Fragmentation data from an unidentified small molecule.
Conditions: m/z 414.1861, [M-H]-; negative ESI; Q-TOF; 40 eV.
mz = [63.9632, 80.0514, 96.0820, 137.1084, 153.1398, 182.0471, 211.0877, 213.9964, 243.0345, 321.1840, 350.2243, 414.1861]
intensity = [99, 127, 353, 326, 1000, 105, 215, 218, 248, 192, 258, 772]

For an [M-H]- ion, the uncharged species has mass 414.1861 + 1.0073 = 415.1934 Da.
102 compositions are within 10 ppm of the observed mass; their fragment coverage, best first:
C22H29N3O3S +1.0 ppm, 89%
C12H27F2N9O3S +2.0 ppm, 86%
C13H31FN7O3PS +0.7 ppm, 79%
C16H30N7O2PS +3.5 ppm, 79%
C14H33N5O5S2 +2.6 ppm, 75%
Highest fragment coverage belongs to C22H29N3O3S, which deviates by +1.0 ppm and has RDBE 10.
Interpretation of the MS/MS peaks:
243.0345 C13H9NO2S-, loss of C9H19N2O
213.9964 C11H4NO2S-, loss of C11H24N2O
153.1398 C9H17N2-, loss of C13H11NO3S
137.1084 C8H13N2-, loss of C14H15NO3S
96.0820 C6H10N-, loss of C16H18N2O3S
80.0514 C5H6N-, loss of C17H22N2O3S
63.9632 O2S-, loss of C22H28N3O
The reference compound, c12ccc(S(=O)(=O)NC3CC(C)(C)NC(C)(C)C3)c3cccc(c13)C(=O)N2CC, has the formula C22H29N3O3S.
